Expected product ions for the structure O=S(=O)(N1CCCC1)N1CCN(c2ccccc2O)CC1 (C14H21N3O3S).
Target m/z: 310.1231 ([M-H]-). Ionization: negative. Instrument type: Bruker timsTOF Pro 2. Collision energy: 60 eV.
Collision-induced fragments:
M/Z, relative abundance, label
149.039, 45, C4H9N2O2S-
123.999, 21, 
120.045, 62, C7H6NO-
118.029, 76, C7H4NO-
108.046, 32, C6H6NO-
107.038, 26, C6H5NO-
93.035, 42, C6H5O-
78.974, 100, HNO2S-
